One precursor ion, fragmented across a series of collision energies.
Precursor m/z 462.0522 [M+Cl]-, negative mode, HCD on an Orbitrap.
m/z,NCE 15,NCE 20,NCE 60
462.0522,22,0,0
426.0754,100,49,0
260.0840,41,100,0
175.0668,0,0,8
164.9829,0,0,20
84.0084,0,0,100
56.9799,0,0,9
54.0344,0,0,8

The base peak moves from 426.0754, C21H17FN3O2S2-, at the lowest energy to 84.0084, C3H2NO2-, at the highest.
{"fragments": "426.0754 C21H17FN3O2S2-, 260.0840 C13H11FN3O2-, 84.0084 C3H2NO2-", "formula": "C21H18FN3O2S2", "smiles": "C(O)(CNC(=O)c1cc(-c2ccc(F)cc2)nn1C)c1ccc(-c2cccs2)s1"}
